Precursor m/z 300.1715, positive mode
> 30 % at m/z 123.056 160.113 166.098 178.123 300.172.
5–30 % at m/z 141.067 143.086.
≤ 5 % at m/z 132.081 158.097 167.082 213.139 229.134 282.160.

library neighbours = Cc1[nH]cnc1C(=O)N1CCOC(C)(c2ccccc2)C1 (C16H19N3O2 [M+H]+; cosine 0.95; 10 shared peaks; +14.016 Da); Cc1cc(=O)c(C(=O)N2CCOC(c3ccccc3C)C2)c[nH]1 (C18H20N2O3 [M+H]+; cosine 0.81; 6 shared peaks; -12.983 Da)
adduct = [M+H]+
formula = C17H21N3O2
smiles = CCc1nc[nH]c1C(=O)N1CCOC(C)(c2ccccc2)C1
instrument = Bruker timsTOF Pro 2
collision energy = 20 eV
ccs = 169.5
